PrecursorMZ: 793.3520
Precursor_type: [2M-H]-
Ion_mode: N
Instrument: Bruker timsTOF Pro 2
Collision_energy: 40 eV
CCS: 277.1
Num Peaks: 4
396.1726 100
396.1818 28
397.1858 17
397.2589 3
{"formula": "C25H23N3O2"}
